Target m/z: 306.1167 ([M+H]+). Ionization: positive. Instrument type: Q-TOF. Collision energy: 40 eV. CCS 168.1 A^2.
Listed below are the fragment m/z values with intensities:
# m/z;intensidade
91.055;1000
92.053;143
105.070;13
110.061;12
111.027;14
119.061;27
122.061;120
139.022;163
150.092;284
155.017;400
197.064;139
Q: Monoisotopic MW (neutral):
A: 305.1086
Q: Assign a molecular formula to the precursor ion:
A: C16H20NO3S+
Q: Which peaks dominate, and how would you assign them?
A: 197.064 C10H13O2S+; 155.017 C7H7O2S+; 150.092 C9H12NO+; 139.022 C7H7OS+; 122.061 C7H8NO+; 91.055 C7H7+
Q: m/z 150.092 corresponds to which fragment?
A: C9H12NO+
Q: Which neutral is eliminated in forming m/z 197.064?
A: C6H7NO
Q: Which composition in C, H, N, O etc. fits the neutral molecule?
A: C16H19NO3S
Q: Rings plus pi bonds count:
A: 8
Q: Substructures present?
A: benzene ring; pyridine
Q: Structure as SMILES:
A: Cc1ccc(S(=O)(=O)CCCn2cccc(C)c2=O)cc1
